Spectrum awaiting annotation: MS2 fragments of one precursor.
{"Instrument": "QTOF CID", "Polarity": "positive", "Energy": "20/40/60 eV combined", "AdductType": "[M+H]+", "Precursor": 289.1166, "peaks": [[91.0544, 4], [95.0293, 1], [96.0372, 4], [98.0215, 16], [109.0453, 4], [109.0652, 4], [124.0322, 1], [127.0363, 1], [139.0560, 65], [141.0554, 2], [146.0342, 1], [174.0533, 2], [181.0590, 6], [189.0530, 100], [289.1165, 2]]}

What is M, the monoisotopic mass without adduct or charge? 288.1086
Assigned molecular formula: C13H15F3N2O2
Predicted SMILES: C=CCNC(=O)NC(c1ccc(OC)cc1)C(F)(F)F
